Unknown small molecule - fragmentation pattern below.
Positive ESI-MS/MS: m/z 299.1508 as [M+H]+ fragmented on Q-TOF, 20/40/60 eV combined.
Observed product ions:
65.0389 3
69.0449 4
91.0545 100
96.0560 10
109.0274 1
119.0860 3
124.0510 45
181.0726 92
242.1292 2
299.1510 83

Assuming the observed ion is [M+H]+, M is 299.1508 - 1.0073 = 298.1435 Da.
Elemental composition C16H18N4O2 (+1.8 ppm, RDBE 10), picked from 28 formulas within 10 ppm.
Explained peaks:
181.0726 C7H9N4O2+, loss of C9H10
119.0860 C9H11+, loss of C7H8N4O2
91.0545 C7H7+, loss of C9H12N4O2; benzyl/tropylium
Possible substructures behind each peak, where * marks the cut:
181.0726 *n1cnc2c1c(=O)n(C)c(=O)n2C
119.0860 *CCCc1ccccc1
91.0545 *Cc1ccccc1
Identified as Cn1c(=O)c2c(ncn2CCCc2ccccc2)n(C)c1=O (molecular formula C16H18N4O2).
